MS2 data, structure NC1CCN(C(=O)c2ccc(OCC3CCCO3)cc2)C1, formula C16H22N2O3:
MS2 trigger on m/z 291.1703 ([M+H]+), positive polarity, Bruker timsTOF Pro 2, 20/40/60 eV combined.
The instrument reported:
{"mz_array": [65.0390, 67.0545, 85.0648, 93.0335, 121.0286, 205.0863, 291.1708],
 "intensity_array": [3, 3, 14, 11, 67, 100, 23]}
CCS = 174.3
